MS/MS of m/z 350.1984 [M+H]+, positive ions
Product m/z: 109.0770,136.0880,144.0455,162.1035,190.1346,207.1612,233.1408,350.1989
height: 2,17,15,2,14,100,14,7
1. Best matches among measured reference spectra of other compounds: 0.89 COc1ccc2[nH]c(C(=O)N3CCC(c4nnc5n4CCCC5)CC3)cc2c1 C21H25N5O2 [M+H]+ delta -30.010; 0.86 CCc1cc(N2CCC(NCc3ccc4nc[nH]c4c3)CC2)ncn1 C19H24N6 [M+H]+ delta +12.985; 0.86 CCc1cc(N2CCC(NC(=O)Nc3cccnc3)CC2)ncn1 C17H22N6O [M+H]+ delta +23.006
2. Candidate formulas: C20H23N5O (+2.5 ppm), C12H27N7O3S (+4.3 ppm), C15H29FN3O3P (-5.5 ppm); 27 CHNOPSFCl formulas within 10 ppm
3. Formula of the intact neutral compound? C20H23N5O
4. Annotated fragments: 207.1612 C11H19N4+; 144.0455 C9H6NO+; 136.0880 C7H10N3+
5. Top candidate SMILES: O=C(NC1CCN(c2cc(C)nc(C)n2)CC1)c1cc2ccccc2[nH]1
6. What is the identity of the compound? N-[1-(2,6-dimethylpyrimidin-4-yl)piperidin-4-yl]-1H-indole-2-carboxamide
7. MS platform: Bruker timsTOF Pro 2
8. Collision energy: 40 eV
9. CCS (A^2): 196.8
